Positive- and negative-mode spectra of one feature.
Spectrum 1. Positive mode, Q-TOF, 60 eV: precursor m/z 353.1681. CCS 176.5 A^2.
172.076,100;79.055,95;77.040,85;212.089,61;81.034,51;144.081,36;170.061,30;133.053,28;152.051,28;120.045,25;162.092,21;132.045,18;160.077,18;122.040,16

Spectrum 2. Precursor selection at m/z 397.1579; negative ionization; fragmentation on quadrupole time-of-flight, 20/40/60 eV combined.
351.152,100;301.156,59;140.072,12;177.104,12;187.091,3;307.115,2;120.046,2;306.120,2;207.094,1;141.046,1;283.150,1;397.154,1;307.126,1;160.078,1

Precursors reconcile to 352.1608 from 353.1681 as [M+H]+; 352.1597 from 397.1579 as [M+HCOO]-.
{"formula": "C18H22F2N2O3", "fragments": "from the [M+H]+ precursor, 212.089 C11H12F2NO+, 122.040 C7H5FN+", "smiles": "FC(F)Oc1ccccc1N1CCC(NC(=O)C2CC3CCC2O3)C1"}
